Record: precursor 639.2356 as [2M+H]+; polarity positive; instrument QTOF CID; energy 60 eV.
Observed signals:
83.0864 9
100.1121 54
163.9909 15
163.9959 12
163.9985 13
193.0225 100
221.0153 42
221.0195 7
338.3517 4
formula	C13H16F3N3O3
smiles	O=C(CNC(=O)c1ncoc1C(F)(F)F)NC1CCCCC1
